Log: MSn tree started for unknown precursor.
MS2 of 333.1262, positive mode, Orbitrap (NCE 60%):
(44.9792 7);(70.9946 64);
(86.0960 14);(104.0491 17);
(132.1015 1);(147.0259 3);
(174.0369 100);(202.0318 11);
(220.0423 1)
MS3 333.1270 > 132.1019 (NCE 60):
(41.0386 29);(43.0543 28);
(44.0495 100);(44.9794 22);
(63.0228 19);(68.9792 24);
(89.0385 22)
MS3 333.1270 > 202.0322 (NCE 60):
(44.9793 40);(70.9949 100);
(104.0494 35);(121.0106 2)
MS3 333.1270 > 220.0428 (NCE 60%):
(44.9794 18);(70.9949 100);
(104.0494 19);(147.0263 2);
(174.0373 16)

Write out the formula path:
C17H21N2O3S+ -(C11H7NOS)-> C6H14NO2+
C17H21N2O3S+ -(C6H13NO2)-> C11H8NOS+
C17H21N2O3S+ -(C6H11NO)-> C11H10NO2S+
1. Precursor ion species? [M+H]+
2. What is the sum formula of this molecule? C17H20N2O3S
3. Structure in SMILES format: CC(C)CC(NC(=O)Cc1csc(-c2ccccc2)n1)C(=O)O
